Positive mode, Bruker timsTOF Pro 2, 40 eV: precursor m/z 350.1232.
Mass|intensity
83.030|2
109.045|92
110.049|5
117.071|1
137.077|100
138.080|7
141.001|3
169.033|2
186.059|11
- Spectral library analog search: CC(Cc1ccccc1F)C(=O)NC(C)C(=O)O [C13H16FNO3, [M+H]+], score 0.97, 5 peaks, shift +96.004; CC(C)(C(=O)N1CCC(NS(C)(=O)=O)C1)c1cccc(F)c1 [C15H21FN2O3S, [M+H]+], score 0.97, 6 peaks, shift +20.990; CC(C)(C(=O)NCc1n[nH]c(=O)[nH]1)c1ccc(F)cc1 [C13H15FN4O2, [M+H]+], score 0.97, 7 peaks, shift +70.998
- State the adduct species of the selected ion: [M+H]+
- Chemical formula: C18H20FNO3S
- Are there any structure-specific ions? 109.045 = fluorobenzyl
- How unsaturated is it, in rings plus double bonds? 9
- Please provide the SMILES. CC(C)(C(=O)NCCS(=O)(=O)c1ccccc1)c1ccccc1F
